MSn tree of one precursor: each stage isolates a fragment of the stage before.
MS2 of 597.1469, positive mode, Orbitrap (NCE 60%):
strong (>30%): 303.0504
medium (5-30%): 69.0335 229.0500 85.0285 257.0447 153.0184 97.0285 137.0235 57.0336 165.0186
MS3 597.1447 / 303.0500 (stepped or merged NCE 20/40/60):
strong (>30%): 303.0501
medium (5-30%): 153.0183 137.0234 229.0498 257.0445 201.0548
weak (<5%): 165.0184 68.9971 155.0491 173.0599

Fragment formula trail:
C26H29O16+, minus C11H18O9 gives C15H11O7+
Q: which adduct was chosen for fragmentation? [M+H]+
Provide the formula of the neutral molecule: C26H28O16
Compound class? Phenylpropanoids and polyketides > Flavonoids > Flavonoid glycosides
Deduced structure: O=c1c(OC2OC(CO)C(O)C(O)C2OC2OCC(O)(CO)C2O)c(-c2ccc(O)c(O)c2)oc2cc(O)cc(O)c12
Q: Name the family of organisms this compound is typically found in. Asteraceae
